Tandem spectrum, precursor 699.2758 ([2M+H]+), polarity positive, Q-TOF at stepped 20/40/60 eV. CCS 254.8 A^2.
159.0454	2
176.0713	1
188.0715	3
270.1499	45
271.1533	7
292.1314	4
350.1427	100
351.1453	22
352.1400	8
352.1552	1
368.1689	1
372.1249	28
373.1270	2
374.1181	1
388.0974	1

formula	C18H23NO4S
fragments	350.1427 C18H24NO4S+, 270.1499 C17H20NO2+
smiles	Cc1cccc2oc(C(=O)NCC3(S(C)(=O)=O)CCCCC3)cc12
